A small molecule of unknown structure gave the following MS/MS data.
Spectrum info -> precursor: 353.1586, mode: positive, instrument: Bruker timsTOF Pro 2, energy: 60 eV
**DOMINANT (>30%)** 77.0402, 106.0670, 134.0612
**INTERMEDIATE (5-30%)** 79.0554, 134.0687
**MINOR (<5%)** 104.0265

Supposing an [M+Na]+ ion, M works out to 353.1586 - 22.9892 = 330.1694 Da.
40 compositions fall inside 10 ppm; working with C17H22N4O3 (+0.6 ppm; RDBE 9).
Diagnostic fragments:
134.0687 C5H9N3Na+, loss of C12H13NO3
134.0612 C8H8NO+, loss of C9H14N3NaO2
106.0670 C7H8N+, loss of C10H14N3NaO3
79.0554 C6H7+, loss of C11H15N4NaO3
77.0402 C6H5+, loss of C11H17N4NaO3; phenyl
Pretty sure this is N-{[(1R,2R,4S)-2-hydroxy-4-(4-methyl-4H-1,2,4-triazol-3-yl)cyclopentyl]methyl}-2-phenoxyacetamide, C17H22N4O3, SMILES Cn1cnnc1C1CC(O)C(CNC(=O)COc2ccccc2)C1.
Heads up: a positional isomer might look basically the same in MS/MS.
